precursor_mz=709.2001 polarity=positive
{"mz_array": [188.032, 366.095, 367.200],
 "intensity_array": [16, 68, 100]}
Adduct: [2M+Na]+
Neutral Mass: 343.1056
Formula: C18H17NO6
Fragments: 366.095 C18H17NNaO6+; 188.032 C8H7NNaO3+
Smiles: COc1ccc(C(CC(=O)O)NC(=O)c2cccc3c2OCO3)cc1
Instrument: Bruker timsTOF Pro 2
Collision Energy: 40 eV
Ccs: 267.3
